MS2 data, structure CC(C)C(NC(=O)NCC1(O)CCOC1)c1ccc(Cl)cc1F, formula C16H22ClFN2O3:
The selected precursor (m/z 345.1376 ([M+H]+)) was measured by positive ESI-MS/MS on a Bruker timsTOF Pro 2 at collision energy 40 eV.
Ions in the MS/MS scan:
over 30%: [83.0497, 143.0070]
5 to 30%: [70.0658, 71.0494, 82.0654, 100.0766, 118.0874, 157.0218]
up to 5%: [185.0539]
